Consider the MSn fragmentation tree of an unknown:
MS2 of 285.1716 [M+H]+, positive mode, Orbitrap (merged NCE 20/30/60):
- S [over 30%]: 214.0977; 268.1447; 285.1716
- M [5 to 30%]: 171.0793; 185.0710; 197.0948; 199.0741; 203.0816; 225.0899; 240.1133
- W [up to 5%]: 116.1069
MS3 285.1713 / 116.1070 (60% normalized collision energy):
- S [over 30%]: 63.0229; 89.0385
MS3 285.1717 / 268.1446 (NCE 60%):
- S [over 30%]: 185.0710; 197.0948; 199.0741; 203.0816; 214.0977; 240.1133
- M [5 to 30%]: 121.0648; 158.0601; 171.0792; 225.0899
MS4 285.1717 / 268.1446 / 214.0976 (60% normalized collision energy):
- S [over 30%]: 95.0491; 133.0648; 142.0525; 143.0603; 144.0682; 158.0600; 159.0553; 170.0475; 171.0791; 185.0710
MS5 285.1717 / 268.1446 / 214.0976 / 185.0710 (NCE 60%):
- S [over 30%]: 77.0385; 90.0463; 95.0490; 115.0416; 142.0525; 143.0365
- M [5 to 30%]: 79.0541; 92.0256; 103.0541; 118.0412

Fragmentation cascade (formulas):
C16H21N4O+, minus H3N gives C16H18N3O+, minus C4H6 gives C12H12N3O+, minus CH3N gives C11H9N2O+
1. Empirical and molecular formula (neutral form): C16H20N4O
2. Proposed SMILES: COc1ccc(-c2ccnc(N3CCC(N)CC3)n2)cc1
